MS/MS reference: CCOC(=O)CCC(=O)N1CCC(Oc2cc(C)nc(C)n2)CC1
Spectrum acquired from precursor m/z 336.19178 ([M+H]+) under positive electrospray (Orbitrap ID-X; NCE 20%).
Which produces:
125.07074	100
166.08607	60
212.12813	11
129.05440	10
84.08059	8
336.19110	3
